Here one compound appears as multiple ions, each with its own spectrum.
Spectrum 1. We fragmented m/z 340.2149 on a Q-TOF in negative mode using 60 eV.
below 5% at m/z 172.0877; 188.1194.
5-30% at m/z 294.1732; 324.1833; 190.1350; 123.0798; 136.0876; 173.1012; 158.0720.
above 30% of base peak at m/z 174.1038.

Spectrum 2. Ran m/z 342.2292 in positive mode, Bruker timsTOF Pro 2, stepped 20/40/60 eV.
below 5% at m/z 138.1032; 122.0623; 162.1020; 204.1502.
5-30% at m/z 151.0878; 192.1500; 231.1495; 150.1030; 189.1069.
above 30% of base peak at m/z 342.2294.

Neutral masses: 341.2222 from 340.2149 as [M-H]-; 341.2219 from 342.2292 as [M+H]+.
1. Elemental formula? C19H27N5O
2. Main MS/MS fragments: from the [M+H]+ precursor, 231.1495 C14H19N2O+; 192.1500 C11H18N3+; 151.0878 C8H11N2O+; 150.1030 C8H12N3+; 138.1032 C7H12N3+
3. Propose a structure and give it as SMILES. Cc1cc(CO)cc(N2CC(c3nc(C(C)C)n[nH]3)C(C3CC3)C2)n1
